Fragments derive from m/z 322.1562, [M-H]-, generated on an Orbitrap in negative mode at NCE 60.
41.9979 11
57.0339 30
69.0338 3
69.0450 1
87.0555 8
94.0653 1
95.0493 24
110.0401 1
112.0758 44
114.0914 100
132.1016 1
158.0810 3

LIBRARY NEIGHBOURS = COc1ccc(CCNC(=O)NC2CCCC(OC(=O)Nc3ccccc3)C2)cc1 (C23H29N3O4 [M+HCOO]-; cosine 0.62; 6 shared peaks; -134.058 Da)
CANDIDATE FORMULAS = C10H23FN7O2P (0.0 ppm), C11H22F5N3O2 (+0.8 ppm), C11H25N5O4S (+2.3 ppm), C16H22FN3O3 (-3.2 ppm), C14H21F4N3O (+4.3 ppm); 14 CHNOPSFCl formulas within 5 ppm
FORMULA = C16H22FN3O3
FRAGMENTS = 114.0914 C6H12NO-; 112.0758 C6H10NO-; 95.0493 C6H7O-; 57.0339 C3H5O-; 41.9979 CNO-
DIAGNOSTIC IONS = 41.9979 = cyanate
SMILES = CCNC(=O)NC1CCCC(OC(=O)Nc2ccc(F)cc2)C1
